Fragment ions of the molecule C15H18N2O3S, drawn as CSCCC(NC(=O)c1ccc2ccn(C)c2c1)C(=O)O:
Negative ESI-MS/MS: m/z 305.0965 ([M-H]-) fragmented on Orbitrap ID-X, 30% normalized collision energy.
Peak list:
MODERATE [5–30 %]: 199.0860 213.1016 257.0912 261.1047 305.0945 | MAJOR [> 30 %]: 46.9954
